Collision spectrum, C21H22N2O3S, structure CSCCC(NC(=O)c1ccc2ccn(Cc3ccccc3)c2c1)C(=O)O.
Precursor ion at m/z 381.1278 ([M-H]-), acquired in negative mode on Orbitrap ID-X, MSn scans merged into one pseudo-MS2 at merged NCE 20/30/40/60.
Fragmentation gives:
strong (>30%): 46.996 [CH3S-] 275.117 [C18H15N2O-] 289.133 [C19H17N2O-] 333.123 [C20H17N2O3-] 381.125 [C21H21N2O3S-]
medium (5-30%): 115.042 [C8H5N-] 128.050 [C9H6N-] 129.058 [C9H7N-] 142.066 [C10H8N-] 143.074 183.055 [C11H7N2O-] 190.049 191.053 197.071 [C12H9N2O-] 211.087 [C13H11N2O-] 259.090 [C14H15N2OS-] 337.136 [C20H21N2OS-]
weak (<5%): 41.998 [CNO-] 147.044 169.040 [C10H5N2O-]
